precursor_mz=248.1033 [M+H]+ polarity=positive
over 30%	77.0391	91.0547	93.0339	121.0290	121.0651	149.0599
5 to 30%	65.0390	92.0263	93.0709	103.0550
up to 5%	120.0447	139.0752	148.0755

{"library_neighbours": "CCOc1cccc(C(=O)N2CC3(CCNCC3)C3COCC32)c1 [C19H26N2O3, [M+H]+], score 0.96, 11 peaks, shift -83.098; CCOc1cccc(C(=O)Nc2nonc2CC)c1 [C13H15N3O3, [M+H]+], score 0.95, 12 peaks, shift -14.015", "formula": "C12H13N3O3", "smiles": "CCOc1cccc(C(=O)Nc2nonc2C)c1", "name": "3-ethoxy-N-(4-methyl-1,2,5-oxadiazol-3-yl)benzamide", "instrument": "Bruker timsTOF Pro 2", "collision_energy": "40 eV", "ccs": "155.7"}
